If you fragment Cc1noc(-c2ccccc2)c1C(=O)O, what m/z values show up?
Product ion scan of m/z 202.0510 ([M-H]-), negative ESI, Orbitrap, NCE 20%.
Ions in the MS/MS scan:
102.0348:13 115.0427:2[C8H5N-] 117.0345:73 158.0609:100[C10H8NO-] 202.0508:6[C11H8NO3-]
